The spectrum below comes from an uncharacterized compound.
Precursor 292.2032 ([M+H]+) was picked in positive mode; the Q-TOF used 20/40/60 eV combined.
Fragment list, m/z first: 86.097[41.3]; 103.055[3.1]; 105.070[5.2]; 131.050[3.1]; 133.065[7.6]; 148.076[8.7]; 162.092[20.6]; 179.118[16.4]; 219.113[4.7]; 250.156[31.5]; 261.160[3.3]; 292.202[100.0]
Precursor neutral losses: C3H6 (propene) to 250.156. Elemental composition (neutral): C16H25N3O2. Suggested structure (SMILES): CNC(=O)c1cccc(CCNC(=O)CN(C)C(C)C)c1. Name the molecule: N-methyl-3-(2-{2-[methyl(propan-2-yl)amino]acetamido}ethyl)benzamide.
